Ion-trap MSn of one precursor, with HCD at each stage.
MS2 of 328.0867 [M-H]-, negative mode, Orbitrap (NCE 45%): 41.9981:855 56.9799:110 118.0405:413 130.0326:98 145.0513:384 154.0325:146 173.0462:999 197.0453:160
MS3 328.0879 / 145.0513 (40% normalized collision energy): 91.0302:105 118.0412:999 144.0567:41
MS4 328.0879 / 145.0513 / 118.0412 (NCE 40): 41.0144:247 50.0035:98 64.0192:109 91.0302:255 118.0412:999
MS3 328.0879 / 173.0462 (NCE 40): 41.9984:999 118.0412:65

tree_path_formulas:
C15H14N5O2S-, minus C8H9NO2S gives C7H5N4-, minus CHN gives C6H4N3-
C15H14N5O2S-, minus C7H9NOS gives C8H5N4O-
Formula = C15H15N5O2S
Smiles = O=C(NCc1nc2ncccc2[nH]1)c1csc(C2CCCO2)n1
Name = N-({3H-imidazo[4,5-b]pyridin-2-yl}methyl)-2-(oxolan-2-yl)-1,3-thiazole-4-carboxamide
